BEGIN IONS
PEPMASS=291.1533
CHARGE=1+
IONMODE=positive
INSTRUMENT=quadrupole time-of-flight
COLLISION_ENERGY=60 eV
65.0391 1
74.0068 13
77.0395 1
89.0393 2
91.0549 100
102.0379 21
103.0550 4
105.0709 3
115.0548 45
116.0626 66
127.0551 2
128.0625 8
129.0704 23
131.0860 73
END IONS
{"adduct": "[M+H]+", "formula": "C16H22N2OS", "smiles": "Cc1cccc2c1CCC2NC(=O)CC1CSCCN1"}
